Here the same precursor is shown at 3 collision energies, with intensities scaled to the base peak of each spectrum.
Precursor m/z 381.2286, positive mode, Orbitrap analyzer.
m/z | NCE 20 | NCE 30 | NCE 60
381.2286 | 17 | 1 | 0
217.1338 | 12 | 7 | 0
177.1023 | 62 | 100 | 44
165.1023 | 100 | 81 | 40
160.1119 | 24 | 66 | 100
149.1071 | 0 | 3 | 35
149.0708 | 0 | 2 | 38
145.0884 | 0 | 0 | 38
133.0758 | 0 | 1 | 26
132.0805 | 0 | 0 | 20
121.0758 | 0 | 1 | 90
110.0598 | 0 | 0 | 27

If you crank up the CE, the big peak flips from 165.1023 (C9H13N2O+) to 160.1119 (C11H14N+).
{"adduct": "[M+H]+", "fragments": "217.1338 C13H17N2O+, 177.1023 C10H13N2O+, 165.1023 C9H13N2O+, 160.1119 C11H14N+, 149.1071 C9H13N2+, 149.0708 C8H9N2O+, 145.0884 C10H11N+, 133.0758 C8H9N2+", "formula": "C22H28N4O2", "smiles": "CN(C)c1ccc(C2(C(=O)NCc3cccnc3N3CCOCC3)CC2)cc1"}
